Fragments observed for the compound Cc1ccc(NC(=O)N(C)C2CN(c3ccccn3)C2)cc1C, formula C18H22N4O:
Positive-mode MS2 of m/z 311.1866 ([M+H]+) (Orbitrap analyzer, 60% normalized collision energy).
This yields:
strong (>30%): 133.076 [C8H9N2+]
medium (5-30%): 164.118 [C9H14N3+] 145.088 141.071 134.060 [C8H8NO+] 132.068 [C8H8N2+] 121.076 [C7H9N2+] 107.060 [C6H7N2+] 96.044 [C5H6NO+] 95.060 [C5H7N2+] 78.033 [C5H4N+] 70.065 [C4H8N+]
weak (<5%): 134.096 132.081 [C9H10N+] 116.049 [C8H6N+] 44.049 [C2H6N+]
